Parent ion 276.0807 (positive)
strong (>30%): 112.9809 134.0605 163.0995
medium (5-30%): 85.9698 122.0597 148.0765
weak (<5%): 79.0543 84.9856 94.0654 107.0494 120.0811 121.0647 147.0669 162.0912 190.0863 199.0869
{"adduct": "[M+H]+", "formula": "C13H13N3O2S", "fragments": "190.0863 C11H12NO2+, 163.0995 C10H13NO+, 162.0912 C10H12NO+, 148.0765 C9H10NO+, 134.0605 C8H8NO+, 122.0597 C7H8NO+, 112.9809 C3HN2OS+, 107.0494 C7H7O+", "rdbe": "9", "smiles": "Cc1ccc2c(c1)OC(C)CN2C(=O)c1cnsn1", "instrument": "Bruker timsTOF Pro 2", "collision_energy": "40 eV", "ccs": "157.3"}
